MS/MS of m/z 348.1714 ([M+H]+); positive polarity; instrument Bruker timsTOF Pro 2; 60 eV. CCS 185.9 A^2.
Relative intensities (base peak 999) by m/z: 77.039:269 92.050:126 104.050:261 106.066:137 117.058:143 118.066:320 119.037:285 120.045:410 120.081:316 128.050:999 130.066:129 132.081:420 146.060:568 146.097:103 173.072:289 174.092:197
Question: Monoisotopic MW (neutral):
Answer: 347.1634
Question: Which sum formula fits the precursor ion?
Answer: C21H22N3O2+
Question: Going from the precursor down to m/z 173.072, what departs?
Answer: C11H13NO
Question: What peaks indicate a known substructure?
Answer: 77.039 = phenyl
Question: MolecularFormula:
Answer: C21H21N3O2
Question: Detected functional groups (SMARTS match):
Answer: amide, nitrile, benzene ring
Question: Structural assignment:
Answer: C1Cc2ccccc2N1C(=O)CCC(=O)N(CCC#N)c1ccccc1
Question: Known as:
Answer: N-(2-cyanoethyl)-4-(2,3-dihydro-1H-indol-1-yl)-4-oxo-N-phenylbutanamide
